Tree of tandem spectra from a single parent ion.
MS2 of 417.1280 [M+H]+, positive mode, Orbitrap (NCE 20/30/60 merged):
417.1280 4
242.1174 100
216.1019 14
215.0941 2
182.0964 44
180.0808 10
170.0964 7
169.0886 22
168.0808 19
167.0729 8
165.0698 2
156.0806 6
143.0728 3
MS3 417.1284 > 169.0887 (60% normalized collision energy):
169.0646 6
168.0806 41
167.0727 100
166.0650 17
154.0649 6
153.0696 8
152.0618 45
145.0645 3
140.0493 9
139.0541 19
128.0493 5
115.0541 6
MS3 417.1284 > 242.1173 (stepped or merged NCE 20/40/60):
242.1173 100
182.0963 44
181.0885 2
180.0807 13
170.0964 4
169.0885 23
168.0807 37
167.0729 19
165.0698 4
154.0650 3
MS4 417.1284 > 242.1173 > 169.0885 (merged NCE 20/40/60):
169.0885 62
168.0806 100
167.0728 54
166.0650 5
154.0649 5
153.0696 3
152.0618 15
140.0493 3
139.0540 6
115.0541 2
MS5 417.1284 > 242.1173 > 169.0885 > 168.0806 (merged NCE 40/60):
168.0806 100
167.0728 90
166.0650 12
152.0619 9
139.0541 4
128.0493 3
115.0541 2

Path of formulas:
C21H22FN2O4S+ -(C6H6FNO2S)-> C15H16NO2+ -(C3H5O2)-> C12H11N+ -(H)-> C12H10N+
FORMULA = C21H21FN2O4S
CLASS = Indoles and derivatives / Carbazoles
NAME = Ramatroban
SMILES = O=C(O)CCn1c2c(c3ccccc31)CC(NS(=O)(=O)c1ccc(F)cc1)CC2
